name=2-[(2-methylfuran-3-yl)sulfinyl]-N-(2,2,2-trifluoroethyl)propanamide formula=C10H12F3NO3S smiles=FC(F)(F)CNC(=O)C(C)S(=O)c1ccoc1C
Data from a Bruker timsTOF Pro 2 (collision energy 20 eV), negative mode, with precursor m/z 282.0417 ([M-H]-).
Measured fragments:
m/z (Th):
114.042, 132.027, 134.042, 139.021, 152.033, 154.048, 195.990, 201.007
Relative intensity:
3, 15, 18, 2, 43, 4, 4, 100
assignment:
-, C5H4F2NO-, -, -, C5H5F3NO-, C5H7F3NO-, -, C5H6F3NO2S-
CCS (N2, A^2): 162.1
